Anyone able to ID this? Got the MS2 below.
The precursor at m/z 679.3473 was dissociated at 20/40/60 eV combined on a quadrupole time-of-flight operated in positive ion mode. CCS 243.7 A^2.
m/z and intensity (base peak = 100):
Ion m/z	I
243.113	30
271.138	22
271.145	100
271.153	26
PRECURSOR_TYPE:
[2M+H]+
Neutral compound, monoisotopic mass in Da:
339.1695
Major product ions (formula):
271.145 C16H19N2O2+, 243.113 C14H15N2O2+
Give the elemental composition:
C18H21N5O2
What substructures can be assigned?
ester, aniline nitrogen, benzene ring, pyridine
Translate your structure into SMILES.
CCOC(=O)c1c(N(C)CCn2cnnc2)nc2ccccc2c1C
Name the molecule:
ethyl 4-methyl-2-{methyl[2-(4H-1,2,4-triazol-4-yl)ethyl]amino}quinoline-3-carboxylate
